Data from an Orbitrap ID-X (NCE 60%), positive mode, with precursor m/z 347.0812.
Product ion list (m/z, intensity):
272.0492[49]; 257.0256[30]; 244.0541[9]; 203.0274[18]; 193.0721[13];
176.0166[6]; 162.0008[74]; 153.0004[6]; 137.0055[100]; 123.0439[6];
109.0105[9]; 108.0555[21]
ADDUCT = [M+H]+
FORMULA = C15H14N4O4S
SMILES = Cn1c(=O)c2nc(Sc3ccccc3C(=O)O)n(C)c2n(C)c1=O
